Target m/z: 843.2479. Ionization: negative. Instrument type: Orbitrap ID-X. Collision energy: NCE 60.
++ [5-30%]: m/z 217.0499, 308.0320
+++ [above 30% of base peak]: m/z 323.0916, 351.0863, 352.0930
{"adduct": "[M+Cl]-", "formula": "C38H48O19", "name": "Epimedin B", "smiles": "COc1ccc(-c2oc3c(CC=C(C)C)c(OC4OC(CO)C(O)C(O)C4O)cc(O)c3c(=O)c2OC2OC(C)C(O)C(O)C2OC2OCC(O)C(O)C2O)cc1", "main_family": "Berberidaceae"}
